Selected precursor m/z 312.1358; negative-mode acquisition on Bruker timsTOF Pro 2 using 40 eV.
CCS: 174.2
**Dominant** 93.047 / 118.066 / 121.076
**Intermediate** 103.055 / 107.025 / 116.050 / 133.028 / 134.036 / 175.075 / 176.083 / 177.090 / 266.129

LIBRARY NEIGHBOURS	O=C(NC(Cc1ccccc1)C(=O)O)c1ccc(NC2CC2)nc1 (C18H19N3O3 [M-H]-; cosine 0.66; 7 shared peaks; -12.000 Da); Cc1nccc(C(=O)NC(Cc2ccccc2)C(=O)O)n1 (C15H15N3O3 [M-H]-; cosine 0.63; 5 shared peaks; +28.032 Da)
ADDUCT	[M-H]-
FORMULA	C17H19N3O3
PRECURSOR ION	C17H18N3O3-
FRAGMENTS	176.083 C9H10N3O-; 121.076 C7H9N2-; 118.066 C8H8N-
GROUPS	carboxylic acid; amide; benzene ring; pyrimidine
SMILES	c1ccc(CC(NC(=O)c2cncnc2C(C)C)C(=O)O)cc1
NAME	3-phenyl-2-{[4-(propan-2-yl)pyrimidin-5-yl]formamido}propanoic acid
